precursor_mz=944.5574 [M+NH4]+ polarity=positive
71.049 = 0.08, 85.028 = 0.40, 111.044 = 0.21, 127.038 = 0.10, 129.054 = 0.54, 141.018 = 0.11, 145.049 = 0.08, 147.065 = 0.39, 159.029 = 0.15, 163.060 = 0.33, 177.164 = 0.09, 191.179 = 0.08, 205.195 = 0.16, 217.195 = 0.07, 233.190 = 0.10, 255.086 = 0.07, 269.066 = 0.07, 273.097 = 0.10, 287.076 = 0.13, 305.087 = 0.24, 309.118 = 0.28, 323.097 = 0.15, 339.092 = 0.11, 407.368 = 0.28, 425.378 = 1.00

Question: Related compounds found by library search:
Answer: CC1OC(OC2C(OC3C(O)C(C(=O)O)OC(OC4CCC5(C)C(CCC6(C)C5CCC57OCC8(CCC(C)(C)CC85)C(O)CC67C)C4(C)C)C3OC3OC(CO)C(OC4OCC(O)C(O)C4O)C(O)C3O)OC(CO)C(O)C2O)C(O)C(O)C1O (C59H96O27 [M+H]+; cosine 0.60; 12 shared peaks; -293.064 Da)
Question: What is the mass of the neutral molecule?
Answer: 926.5239
Question: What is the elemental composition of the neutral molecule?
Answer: C48H78O17
Question: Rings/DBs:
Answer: 10
Question: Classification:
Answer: Terpene glycosides
Question: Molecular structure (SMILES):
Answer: CC1OC(OC2C(OC3C(OC4CCC5(C)C(CCC6(C)C5CC=C5C7CC(C)(C)CC(O)C7(C)CCC56C)C4(C)C)OC(C(=O)O)C(O)C3O)OC(CO)C(O)C2O)C(O)C(O)C1O
Question: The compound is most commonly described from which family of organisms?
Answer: Fabaceae
Question: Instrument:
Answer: Orbitrap ID-X
Question: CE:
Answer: NCE 20%
